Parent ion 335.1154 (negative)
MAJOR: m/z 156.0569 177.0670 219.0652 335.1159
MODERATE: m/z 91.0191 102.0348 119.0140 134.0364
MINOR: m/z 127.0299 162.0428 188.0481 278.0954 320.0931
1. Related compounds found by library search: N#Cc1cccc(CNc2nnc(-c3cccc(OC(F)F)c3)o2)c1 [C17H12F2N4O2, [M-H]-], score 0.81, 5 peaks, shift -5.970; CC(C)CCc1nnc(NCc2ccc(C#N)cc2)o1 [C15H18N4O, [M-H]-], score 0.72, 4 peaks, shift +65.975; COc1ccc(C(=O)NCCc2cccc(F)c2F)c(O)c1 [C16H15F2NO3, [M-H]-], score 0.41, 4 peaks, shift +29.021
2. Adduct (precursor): [M-H]-
3. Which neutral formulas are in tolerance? C18H16N4O3 (+1.3 ppm), C9H22ClFN4O6 (+4.4 ppm), C18H19ClF2N2 (+6.5 ppm), C12H24ClF3N2OS (-6.9 ppm), C18H21FO3S (+9.3 ppm); 69 CHNOPSFCl formulas within 10 ppm
4. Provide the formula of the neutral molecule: C18H16N4O3
5. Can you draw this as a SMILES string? COc1cccc(-c2nnc(NCc3cccc(C#N)c3)o2)c1OC
6. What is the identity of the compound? 3-({[5-(2,3-dimethoxyphenyl)-1,3,4-oxadiazol-2-yl]amino}methyl)benzonitrile
7. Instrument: Bruker timsTOF Pro 2
8. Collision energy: stepped 20/40/60 eV
9. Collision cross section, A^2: 188.4
